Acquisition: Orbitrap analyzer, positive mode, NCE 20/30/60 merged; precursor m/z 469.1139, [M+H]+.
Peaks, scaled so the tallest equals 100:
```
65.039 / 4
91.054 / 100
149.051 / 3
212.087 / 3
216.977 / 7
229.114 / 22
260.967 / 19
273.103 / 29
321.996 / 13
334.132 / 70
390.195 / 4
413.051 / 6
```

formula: C21H26BrFN2O4
rdbe: 9
groups: alcohol; aniline nitrogen; carbamate; benzene ring; aryl fluoride; aryl bromide
smiles: c1(Br)cc(NC(=O)OC(C)(C)C)c(F)cc1NCC(O)COCc1ccccc1
name: (R)-tert-butyl (4-((3-(benzyloxy)-2-hydroxypropyl)aMino)-5-broMo-2-fluorophenyl)carbaMate
